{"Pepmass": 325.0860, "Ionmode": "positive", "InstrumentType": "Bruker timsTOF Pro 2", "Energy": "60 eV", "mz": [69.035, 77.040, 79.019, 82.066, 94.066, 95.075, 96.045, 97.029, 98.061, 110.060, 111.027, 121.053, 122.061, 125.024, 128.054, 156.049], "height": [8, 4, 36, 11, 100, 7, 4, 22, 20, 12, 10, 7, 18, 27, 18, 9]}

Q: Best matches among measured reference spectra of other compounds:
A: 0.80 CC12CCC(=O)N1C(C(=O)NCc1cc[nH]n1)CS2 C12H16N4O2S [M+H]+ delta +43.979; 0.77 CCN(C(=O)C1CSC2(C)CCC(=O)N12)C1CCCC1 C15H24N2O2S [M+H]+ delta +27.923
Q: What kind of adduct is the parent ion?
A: [M+H]+
Q: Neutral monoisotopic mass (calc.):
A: 324.0780
Q: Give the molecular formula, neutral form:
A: C14H16N2O5S
Q: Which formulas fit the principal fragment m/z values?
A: 125.024 C6H5O3+, 98.061 C5H8NO+, 97.029 C5H5O2+, 94.066 C6H8N+, 79.019 C5H3O+
Q: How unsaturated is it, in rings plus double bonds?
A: 8
Q: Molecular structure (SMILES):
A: CC12CCC(=O)N1C(C(=O)NCc1ccc(C(=O)O)o1)CS2
